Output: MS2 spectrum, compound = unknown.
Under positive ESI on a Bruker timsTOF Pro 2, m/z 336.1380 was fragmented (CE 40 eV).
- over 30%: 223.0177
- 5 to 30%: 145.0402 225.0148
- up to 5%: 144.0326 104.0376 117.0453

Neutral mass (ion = [M+H]+): 336.1380 - 1.0073 = 335.1307 Da.
Accurate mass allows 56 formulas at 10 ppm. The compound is C16H21N3O3S (+1.1 ppm, 8 rings plus double bonds).
Here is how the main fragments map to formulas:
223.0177 C9H7N2O3S+, loss of C7H15N
145.0402 C8H5N2O+, loss of C8H17NO2S
144.0326 C8H4N2O+, loss of C8H18NO2S
Assigned: 1-{3-methanesulfonylimidazo[1,5-a]pyridine-1-carbonyl}-2-(propan-2-yl)pyrrolidine / C16H21N3O3S / CC(C)C1CCCN1C(=O)c1nc(S(C)(=O)=O)n2ccccc12
